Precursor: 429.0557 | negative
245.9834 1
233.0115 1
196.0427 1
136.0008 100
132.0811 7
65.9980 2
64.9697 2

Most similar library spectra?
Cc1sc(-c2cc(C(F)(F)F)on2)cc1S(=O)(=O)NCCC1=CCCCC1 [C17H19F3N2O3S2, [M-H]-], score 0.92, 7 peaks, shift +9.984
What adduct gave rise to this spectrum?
[M-H]-
Candidate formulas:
C18H17F3N2O3S2 (-0.7 ppm), C15H15F5N2O5S (+1.8 ppm), C12H20Cl2F4N4O2S (+2.2 ppm), C14H17ClF6O6 (+2.8 ppm), C19H14N2O10 (-4.3 ppm); 167 CHNOPSFCl formulas within 5 ppm
What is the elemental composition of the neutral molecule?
C18H17F3N2O3S2
Structure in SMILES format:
Cc1sc(-c2cc(C(F)(F)F)on2)cc1S(=O)(=O)NCC(C)c1ccccc1
MS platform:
Orbitrap ID-X
Which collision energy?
NCE 30%
